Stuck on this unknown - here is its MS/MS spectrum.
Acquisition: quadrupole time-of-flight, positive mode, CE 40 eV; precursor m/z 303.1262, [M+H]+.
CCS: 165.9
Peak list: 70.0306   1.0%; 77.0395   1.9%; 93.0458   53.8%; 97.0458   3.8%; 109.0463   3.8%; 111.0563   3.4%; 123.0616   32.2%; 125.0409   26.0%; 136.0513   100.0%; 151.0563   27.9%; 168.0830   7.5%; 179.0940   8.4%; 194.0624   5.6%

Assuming [M+H]+, what neutral mass results? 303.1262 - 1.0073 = 302.1189 Da.
Formula: C15H15FN4O2, +3.4 ppm, RDBE 10 (one of 43 candidates at 10 ppm).
Main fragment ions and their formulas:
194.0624 C10H9FNO2+, loss of C5H7N3
168.0830 C9H11FNO+, loss of C6H5N3O
151.0563 C9H8FO+, loss of C6H8N4O
125.0409 C7H6FO+, loss of C8H10N4O
123.0616 C8H8F+, loss of C7H8N4O2
109.0463 C7H6F+, loss of C8H10N4O2; fluorobenzyl
97.0458 C6H6F+, loss of C9H10N4O2
Substructures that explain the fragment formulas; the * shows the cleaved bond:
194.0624 *C(=O)N1CCOc2cc(F)ccc2C1
168.0830 *N1CCOc2cc(F)ccc2C1
151.0563 *CCOc1cc(F)ccc1C*
109.0463 *Cc1ccc(F)cc1*
Compound: O=C(NCc1ncccn1)N1CCOc2cc(F)ccc2C1; Formula: C15H15FN4O2
